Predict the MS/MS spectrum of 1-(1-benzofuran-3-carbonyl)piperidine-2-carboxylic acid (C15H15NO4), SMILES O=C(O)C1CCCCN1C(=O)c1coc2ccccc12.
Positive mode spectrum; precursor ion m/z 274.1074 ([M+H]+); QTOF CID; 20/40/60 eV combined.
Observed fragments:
228.103 (41, C14H14NO2+), 145.029 (999, C9H5O2+), 117.034 (32, C8H5O+), 89.039 (201, C7H5+), 84.081 (58, C5H10N+)
